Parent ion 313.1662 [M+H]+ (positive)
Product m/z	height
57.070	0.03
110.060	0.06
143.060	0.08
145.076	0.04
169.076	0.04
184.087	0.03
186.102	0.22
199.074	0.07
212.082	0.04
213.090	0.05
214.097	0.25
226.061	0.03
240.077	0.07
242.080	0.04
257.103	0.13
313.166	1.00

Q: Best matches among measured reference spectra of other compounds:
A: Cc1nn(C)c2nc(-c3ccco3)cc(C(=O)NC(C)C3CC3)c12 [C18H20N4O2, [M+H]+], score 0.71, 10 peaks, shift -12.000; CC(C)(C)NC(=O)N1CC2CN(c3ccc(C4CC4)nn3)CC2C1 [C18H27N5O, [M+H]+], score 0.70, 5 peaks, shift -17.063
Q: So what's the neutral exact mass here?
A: 312.1586
Q: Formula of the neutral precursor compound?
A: C17H20N4O2
Q: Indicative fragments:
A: 57.070 = butyl cation
Q: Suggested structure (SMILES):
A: CCC(C)NC(=O)c1cc2c(=O)n3cccc(C)c3nc2n1C
Q: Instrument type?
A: Orbitrap ID-X
Q: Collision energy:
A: stepped or merged NCE 20/45/60
